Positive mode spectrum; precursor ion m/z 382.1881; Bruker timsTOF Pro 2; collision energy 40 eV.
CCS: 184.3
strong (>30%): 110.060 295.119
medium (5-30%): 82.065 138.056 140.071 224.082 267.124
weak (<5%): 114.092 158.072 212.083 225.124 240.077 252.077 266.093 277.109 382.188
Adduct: [M+H]+
Formula: C20H23N5O3
Name: 4-[3-(1H-indol-4-yl)-1,2,4-oxadiazol-5-yl]-1-[2-(morpholin-4-yl)ethyl]pyrrolidin-2-one
Smiles: O=C1CC(c2nc(-c3cccc4[nH]ccc34)no2)CN1CCN1CCOCC1
